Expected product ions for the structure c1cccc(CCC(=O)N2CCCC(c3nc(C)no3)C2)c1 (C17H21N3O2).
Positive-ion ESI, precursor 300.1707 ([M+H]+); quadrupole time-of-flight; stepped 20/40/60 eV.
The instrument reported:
#m/z;Abundance
77.039;7
79.055;8
82.065;7
84.081;9
91.055;17
95.061;3
103.055;7
105.071;59
112.076;3
139.088;37
168.114;100
300.171;50
CCS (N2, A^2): 161.3
